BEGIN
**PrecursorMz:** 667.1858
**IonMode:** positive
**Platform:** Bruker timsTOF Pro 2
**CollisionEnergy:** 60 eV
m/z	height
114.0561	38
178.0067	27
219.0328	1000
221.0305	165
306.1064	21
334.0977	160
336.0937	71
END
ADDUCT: [2M+H]+
FORMULA: C16H16ClN3O3
FRAGMENTS: 219.0328 C11H8ClN2O+; 114.0561 C5H8NO2+
SMILES: Cc1nn(-c2ccc(Cl)cc2)cc1C(=O)N1CCCC1C(=O)O
NAME: (2R)-1-[1-(4-chlorophenyl)-3-methyl-1H-pyrazole-4-carbonyl]pyrrolidine-2-carboxylic acid
